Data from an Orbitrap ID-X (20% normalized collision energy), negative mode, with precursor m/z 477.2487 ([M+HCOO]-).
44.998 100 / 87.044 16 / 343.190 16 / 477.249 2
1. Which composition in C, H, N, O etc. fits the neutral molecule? C25H36O6
2. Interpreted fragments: 343.190 C21H27O4-; 44.998 CHO2-
3. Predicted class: Steroids and steroid derivatives / Hydroxysteroids
4. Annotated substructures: ester, ketone, alcohol, steroid-type tetracycle
5. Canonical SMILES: CCCC(=O)OC1(C(=O)CO)CCC2C3CCC4=CC(=O)CCC4(C)C3C(O)CC21C
6. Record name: hydrocortisone butyrate
